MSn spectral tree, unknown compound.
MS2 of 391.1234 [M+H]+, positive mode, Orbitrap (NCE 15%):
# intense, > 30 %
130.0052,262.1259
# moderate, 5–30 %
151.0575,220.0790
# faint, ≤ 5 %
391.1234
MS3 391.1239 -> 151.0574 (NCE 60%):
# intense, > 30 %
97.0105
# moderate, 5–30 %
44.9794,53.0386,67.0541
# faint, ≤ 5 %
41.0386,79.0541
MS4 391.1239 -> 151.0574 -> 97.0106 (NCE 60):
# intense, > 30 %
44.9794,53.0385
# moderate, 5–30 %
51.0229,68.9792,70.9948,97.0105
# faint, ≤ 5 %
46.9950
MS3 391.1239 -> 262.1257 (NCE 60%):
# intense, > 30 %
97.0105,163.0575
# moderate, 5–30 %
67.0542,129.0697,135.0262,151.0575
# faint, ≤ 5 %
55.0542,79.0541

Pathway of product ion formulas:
C20H24ClN2O2S+ -(C11H13ClN2O2)-> C9H11S+ -(C4H6)-> C5H5S+
C20H24ClN2O2S+ -(C5H4ClNO)-> C15H20NOS+
Empirical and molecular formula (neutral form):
C20H23ClN2O2S
Please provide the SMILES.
c1cncc(Cl)c1OC1CCN(C(=O)C2(c3cccs3)CCCC2)CC1
